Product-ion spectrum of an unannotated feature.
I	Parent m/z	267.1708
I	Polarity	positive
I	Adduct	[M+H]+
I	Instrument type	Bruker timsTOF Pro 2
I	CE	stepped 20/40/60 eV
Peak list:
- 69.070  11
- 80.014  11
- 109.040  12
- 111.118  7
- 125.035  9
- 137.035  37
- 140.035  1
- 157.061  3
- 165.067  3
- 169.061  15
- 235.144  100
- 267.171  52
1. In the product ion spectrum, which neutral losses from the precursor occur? CH4O (methanol) to 235.144
2. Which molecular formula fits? C14H22N2O3
3. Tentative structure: COC(=O)c1cnoc1CN1CCCC1C(C)(C)C
4. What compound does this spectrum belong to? methyl 5-[(2-tert-butylpyrrolidin-1-yl)methyl]-1,2-oxazole-4-carboxylate
